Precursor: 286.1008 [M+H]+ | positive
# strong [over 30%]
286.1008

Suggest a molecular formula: C15H15N3OS. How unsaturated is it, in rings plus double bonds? 10. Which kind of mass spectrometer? Orbitrap ID-X. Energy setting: 15% (normalized).
